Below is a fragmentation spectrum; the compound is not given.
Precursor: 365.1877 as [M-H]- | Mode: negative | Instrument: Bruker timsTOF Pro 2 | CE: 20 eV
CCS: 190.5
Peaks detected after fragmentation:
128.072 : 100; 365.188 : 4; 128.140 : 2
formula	C22H26N2O3
rdbe	11
groups	carboxylic acid, urea, benzene ring, piperidine
smiles	O=C(O)C1CCN(C(=O)NCCC(c2ccccc2)c2ccccc2)CC1
